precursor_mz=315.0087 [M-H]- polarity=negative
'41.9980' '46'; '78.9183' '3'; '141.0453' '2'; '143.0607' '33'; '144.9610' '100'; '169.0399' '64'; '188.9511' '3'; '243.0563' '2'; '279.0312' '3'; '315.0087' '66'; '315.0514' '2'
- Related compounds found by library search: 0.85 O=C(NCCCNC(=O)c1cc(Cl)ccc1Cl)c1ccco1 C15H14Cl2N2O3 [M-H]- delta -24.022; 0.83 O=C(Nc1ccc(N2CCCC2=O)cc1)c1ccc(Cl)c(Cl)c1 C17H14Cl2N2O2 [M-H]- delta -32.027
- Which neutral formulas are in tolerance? C20H6F2S (+0.5 ppm), C17H7F3OS (-3.1 ppm), C16H10Cl2N2O (-3.3 ppm); 51 CHNOPSFCl formulas within 5 ppm
- What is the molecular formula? C16H10Cl2N2O
- Indicative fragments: 41.9980 = cyanate
- Report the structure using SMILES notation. O=C(Nc1cnc2ccccc2c1)c1ccc(Cl)c(Cl)c1
- Instrument: Orbitrap ID-X
- Energy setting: NCE 45
